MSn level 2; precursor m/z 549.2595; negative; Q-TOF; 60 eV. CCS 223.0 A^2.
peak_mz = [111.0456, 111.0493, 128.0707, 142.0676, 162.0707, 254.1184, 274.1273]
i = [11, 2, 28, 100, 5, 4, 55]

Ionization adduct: [2M-H]-
Neutral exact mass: 275.1333
Elemental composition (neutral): C13H19F2NO3
Please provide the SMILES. O=C(NC1CCCC1C(=O)O)C1CCC(F)(F)CC1
